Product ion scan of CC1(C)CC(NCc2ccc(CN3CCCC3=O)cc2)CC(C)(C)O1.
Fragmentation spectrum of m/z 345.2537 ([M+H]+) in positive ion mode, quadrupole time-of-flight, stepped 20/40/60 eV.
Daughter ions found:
(188.1079, 100.0) <C12H14NO+>
(231.1502, 62.0) <C14H19N2O+>
(105.0704, 8.0) <C8H9+>
(345.2542, 8.0) <C21H33N2O2+>
(271.1813, 4.8) <C17H23N2O+>
(160.1127, 4.7) <C11H14N+>
(132.0815, 4.1) <C9H10N+>
(103.0548, 4.0) <C8H7+>
(91.0548, 3.3) <C7H7+>
(120.0813, 3.1) <C8H10N+>
Collision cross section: 193.2
